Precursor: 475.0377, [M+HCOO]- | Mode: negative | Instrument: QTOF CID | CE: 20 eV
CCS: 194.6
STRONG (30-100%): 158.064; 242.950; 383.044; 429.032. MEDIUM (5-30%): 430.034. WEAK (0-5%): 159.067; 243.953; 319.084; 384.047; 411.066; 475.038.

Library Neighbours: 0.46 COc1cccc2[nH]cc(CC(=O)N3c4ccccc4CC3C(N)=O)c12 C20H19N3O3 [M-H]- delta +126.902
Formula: C15H18ClF3N2O3S2
Precursor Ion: C16H19ClF3N2O5S2-
Fragments: 429.032 C15H17ClF3N2O3S2-, 383.044 C14H15ClF3N2O3S-, 242.950 C7H3ClF3O2S-, 158.064 C7H12NOS-
Smiles: CC(C)(C)NC(=O)C1CSCN1S(=O)(=O)c1ccc(Cl)c(C(F)(F)F)c1
